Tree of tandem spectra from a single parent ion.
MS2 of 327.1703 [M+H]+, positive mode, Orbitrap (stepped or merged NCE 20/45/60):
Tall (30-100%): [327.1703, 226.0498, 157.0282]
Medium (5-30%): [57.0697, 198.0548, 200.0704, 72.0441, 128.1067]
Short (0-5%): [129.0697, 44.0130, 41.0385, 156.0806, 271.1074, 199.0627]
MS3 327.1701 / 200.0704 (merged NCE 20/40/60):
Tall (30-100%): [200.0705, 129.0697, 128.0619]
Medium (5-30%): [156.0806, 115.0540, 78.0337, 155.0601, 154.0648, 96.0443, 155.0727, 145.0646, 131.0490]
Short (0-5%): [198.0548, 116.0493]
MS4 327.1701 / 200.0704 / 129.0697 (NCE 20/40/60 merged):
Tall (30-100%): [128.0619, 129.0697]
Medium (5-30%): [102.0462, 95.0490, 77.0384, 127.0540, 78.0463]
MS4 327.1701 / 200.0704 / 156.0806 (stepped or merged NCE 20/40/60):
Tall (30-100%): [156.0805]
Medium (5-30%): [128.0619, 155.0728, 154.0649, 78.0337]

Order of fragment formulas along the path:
C19H23N2O3+, minus C7H13NO gives C12H10NO2+, minus CO2 gives C11H10N+
formula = C19H22N2O3
smiles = CCCCN(CC)C(=O)c1cc2c(=O)oc3ccccc3c2n1C
name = N-BUTYL-N-ETHYL-1-METHYL-4-OXO-1H,4H-CHROMENO[4,3-B]PYRROLE-2-CARBOXAMIDE
